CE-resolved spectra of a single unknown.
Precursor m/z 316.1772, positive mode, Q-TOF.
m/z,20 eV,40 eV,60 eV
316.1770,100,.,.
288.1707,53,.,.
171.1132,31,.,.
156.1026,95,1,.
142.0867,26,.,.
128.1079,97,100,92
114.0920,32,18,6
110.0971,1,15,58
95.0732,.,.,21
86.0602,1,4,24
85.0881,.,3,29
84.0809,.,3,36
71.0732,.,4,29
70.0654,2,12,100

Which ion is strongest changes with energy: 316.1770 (C16H22N5O2+) at the low end, 70.0654 (C4H8N+) at the high end.
{"adduct": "[M+H]+", "fragments": "156.1026 C8H14NO2+; 142.0867 C7H12NO2+; 128.1079 C7H14NO+; 114.0920 C6H12NO+; 110.0971 C7H12N+; 95.0732 C6H9N+; 86.0602 C4H8NO+; 85.0881 C5H11N+", "formula": "C16H21N5O2", "smiles": "Cc1ccc(-c2nnn(CC(=O)N3CC(C)OC(C)C3)n2)cc1"}
